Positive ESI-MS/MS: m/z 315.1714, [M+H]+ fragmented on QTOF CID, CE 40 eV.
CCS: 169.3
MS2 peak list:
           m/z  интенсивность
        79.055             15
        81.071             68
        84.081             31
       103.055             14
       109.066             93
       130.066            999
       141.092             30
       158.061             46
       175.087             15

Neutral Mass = 314.1630
Precursor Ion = C18H23N2O3+
Diagnostic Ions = 130.066 = indolylmethyl (quinolinium)
Formula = C18H22N2O3
Smiles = COC(=O)CC1(NC(=O)Cc2c[nH]c3ccccc23)CCCC1
